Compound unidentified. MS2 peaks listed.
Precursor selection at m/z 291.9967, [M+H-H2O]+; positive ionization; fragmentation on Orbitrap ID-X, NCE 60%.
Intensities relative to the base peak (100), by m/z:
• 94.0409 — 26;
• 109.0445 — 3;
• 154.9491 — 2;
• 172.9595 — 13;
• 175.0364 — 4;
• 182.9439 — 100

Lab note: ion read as [M+H-H2O]+, so M = 291.9967 + 17.0033 = 309.0000 Da.
The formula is C13H12BrNO3 (-0.2 ppm, RDBE 8).
Which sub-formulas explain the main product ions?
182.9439 C7H4BrO+, loss of C6H7NO
94.0409 C6H6O+, loss of C7H5BrNO
Assign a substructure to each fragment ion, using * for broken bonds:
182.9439 *C(=O)c1ccccc1Br
94.0409 *CC(*)c1ccoc1
Record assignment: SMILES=O=C(NCC(O)c1ccoc1)c1ccccc1Br; formula=C13H12BrNO3
